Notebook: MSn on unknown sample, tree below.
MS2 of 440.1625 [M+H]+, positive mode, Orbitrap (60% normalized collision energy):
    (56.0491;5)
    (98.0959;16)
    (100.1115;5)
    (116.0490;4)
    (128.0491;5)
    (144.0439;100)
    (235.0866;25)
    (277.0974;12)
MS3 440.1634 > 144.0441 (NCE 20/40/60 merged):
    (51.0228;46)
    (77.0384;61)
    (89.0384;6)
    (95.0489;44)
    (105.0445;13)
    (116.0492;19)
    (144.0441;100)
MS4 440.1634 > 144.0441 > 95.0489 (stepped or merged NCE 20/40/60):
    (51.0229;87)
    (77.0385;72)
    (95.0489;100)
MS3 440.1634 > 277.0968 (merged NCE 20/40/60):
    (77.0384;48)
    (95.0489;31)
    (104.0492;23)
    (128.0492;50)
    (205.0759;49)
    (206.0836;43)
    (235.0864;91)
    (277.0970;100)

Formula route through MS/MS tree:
C23H26N3O4S+ -(C14H20N2O3S)-> C9H6NO+
C23H26N3O4S+ -(C6H13NO2S)-> C17H13N2O2+
- Formula: C23H25N3O4S
- Tentative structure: C1CN(S(=O)(=O)c2ccc(NC(=O)c3c(-c4ccccc4)noc3C)cc2)CCC1C
